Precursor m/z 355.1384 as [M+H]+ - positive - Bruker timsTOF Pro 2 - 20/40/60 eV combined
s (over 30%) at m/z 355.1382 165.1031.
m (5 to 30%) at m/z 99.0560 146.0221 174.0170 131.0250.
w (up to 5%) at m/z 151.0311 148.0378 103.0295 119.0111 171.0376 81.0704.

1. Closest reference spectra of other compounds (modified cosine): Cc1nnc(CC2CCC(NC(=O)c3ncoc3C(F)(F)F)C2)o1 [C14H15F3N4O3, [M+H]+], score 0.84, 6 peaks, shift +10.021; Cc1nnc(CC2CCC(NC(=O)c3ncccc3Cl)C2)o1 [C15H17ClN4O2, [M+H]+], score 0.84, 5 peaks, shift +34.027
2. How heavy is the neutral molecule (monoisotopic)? 354.1304
3. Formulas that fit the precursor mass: C16H17F3N4O2 (+2.2 ppm), C9H14F4N10O (+6.5 ppm), C9H22F4N6S2 (+7.8 ppm), C18H20F2O5 (+9.2 ppm); 83 CHNOPSFCl formulas within 10 ppm
4. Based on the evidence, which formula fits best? C16H17F3N4O2
5. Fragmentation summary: 174.0170 C7H3F3NO+; 148.0378 C6H5F3N+; 146.0221 C6H3F3N+; 99.0560 C4H7N2O+
6. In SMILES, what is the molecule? Cc1nnc(CC2CCC(NC(=O)c3ccncc3C(F)(F)F)C2)o1
